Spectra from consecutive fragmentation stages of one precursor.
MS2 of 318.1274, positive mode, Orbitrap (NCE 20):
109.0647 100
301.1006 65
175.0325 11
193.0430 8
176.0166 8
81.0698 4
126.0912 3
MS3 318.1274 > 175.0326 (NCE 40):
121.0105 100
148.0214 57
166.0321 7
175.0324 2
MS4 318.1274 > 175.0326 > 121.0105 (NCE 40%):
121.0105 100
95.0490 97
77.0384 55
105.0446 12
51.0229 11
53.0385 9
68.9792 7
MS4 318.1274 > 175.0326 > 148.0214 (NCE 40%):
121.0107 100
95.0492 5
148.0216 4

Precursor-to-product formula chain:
C16H20N3O2S+ -(C7H13NO2)-> C9H7N2S+ -(C2H2N2)-> C7H5S+
C16H20N3O2S+ -(C7H13NO2)-> C9H7N2S+ -(CHN)-> C8H6NS+
Adduct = [M+H]+
Formula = C16H19N3O2S
Smiles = NC(=O)C1CCCCC1NC(=O)Cc1nsc2ccccc12
